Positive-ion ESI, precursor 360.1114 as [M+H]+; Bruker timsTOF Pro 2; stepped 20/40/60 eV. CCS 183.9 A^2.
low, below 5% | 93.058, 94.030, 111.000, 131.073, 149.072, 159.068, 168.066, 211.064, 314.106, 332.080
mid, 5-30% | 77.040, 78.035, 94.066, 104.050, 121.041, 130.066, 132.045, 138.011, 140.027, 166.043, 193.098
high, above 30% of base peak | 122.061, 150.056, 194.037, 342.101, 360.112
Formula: C18H18ClN3O3
Rdbe: 11
Groups: amide; lactam; benzene ring; pyridine; aryl chloride
Smiles: CCOc1cccnc1C(=O)NC1CCN(c2ccccc2Cl)C1=O
